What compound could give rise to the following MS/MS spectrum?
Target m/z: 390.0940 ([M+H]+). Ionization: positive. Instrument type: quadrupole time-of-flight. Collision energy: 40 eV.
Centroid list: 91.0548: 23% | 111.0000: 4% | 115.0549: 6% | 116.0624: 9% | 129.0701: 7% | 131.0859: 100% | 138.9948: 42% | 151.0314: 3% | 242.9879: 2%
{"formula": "C20H20ClNO3S", "groups": "amide, benzene ring, aryl chloride", "smiles": "O=C(NCC1CCc2ccccc21)C1(S(=O)(=O)c2ccc(Cl)cc2)CC1"}
